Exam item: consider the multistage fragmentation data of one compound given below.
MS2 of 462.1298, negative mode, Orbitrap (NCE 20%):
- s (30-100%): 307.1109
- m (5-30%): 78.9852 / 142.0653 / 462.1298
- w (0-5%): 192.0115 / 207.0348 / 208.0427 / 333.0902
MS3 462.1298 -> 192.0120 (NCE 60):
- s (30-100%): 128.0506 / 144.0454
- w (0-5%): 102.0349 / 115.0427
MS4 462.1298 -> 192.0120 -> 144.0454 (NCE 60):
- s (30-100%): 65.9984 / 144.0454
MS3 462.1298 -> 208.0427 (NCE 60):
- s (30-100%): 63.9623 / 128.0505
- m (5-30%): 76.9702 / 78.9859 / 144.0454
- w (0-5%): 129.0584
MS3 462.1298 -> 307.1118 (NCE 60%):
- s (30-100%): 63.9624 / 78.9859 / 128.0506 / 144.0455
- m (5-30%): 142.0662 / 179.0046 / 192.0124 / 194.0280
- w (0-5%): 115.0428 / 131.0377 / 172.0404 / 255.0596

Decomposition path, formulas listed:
C22H22F2N3O4S- -(C13H16F2N2O2)-> C9H6NO2S- -(OS)-> C9H6NO-
C22H22F2N3O4S- -(C7H3F2NO)-> C15H19N2O3S-
1. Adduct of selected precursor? [M-H]-
2. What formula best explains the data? C22H23F2N3O4S
3. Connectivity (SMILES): CCN(CC)C(=O)Cn1cc(S(=O)(=O)CC(=O)Nc2ccc(F)cc2F)c2ccccc21
